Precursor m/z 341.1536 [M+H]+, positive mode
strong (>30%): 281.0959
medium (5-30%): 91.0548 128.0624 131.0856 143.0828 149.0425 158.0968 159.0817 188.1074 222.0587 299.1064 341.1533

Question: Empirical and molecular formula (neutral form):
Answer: C16H24N2O4S
Question: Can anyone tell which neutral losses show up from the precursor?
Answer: C3H6 (propene) to 299.1064
Question: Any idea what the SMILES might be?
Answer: Cc1ccc(C2CN(S(=O)(=O)N(C)C(C)C)CC2C(=O)O)cc1
Question: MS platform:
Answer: Bruker timsTOF Pro 2
Question: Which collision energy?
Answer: 20/40/60 eV combined
Question: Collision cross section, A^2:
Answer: 177.0
